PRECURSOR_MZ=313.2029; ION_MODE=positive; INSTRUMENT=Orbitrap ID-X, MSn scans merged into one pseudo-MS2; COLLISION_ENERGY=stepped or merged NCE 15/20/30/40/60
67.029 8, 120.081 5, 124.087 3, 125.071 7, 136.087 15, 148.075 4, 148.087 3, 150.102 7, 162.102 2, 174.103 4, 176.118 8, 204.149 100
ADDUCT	[M+H]+
NEUTRAL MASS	312.1950
FORMULA	C18H24N4O
FRAGMENTS	204.149 C12H18N3+; 176.118 C10H14N3+; 150.102 C8H12N3+; 136.087 C7H10N3+; 120.081 C8H10N+
SMILES	Cc1cc(C)nc(N2CCC(COc3ncccc3C)CC2)n1
